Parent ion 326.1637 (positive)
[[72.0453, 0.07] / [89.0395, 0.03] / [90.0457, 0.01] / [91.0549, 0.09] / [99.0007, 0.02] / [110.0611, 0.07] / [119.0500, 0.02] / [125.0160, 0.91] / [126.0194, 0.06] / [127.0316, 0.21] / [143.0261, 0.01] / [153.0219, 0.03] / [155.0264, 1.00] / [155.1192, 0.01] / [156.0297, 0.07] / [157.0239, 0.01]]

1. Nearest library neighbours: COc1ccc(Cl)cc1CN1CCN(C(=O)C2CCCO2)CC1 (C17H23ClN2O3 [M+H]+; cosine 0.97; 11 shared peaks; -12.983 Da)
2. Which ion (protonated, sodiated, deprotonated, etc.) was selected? [M+H]+
3. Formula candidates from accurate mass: C16H24ClN3O2 (+2.2 ppm), C11H21F6N3O (-7.6 ppm), C14H23ClF3N3 (+9.7 ppm); 31 CHNOPSFCl formulas within 10 ppm
4. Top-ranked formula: C16H24ClN3O2
5. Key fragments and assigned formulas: 155.0264 C8H8ClO+, 127.0316 C7H8Cl+, 125.0160 C7H6Cl+
6. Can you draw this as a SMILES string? COc1cccc(Cl)c1CNC1CCN(C(=O)N(C)C)CC1
7. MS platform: Bruker timsTOF Pro 2
8. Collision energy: 40 eV
9. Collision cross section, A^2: 172.5
